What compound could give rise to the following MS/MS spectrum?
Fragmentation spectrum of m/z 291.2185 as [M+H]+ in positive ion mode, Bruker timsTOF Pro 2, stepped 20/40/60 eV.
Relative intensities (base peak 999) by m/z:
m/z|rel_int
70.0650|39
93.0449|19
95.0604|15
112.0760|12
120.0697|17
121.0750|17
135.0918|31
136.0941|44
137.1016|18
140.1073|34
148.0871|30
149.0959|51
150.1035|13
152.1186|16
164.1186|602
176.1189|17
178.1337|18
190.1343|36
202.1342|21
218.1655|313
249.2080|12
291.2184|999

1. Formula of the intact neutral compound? C16H26N4O
2. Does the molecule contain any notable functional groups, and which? amide, aniline nitrogen, piperidine, pyrimidine
3. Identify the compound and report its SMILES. CC(=O)N(C)C1CCN(c2cc(C)nc(C(C)C)n2)CC1
